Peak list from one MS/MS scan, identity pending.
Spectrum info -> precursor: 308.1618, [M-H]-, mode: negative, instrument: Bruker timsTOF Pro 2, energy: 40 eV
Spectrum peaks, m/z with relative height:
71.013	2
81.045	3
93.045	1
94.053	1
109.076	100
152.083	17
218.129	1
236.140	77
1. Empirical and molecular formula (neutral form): C15H23N3O4
2. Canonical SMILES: CC(C)c1cc(C(=O)N(CCC(=O)O)CC2CCCO2)n[nH]1
